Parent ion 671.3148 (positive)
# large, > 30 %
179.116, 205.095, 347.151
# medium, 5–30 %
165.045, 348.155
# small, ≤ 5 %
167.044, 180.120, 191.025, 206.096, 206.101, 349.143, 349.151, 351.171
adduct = [2M+Na]+
neutral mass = 324.1620
formula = C15H24N4O2S
smiles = CCc1cnc(CNC(=O)NCCC(=O)N2CCCCC2)s1
instrument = Bruker timsTOF Pro 2
collision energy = 60 eV
ccs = 258.3
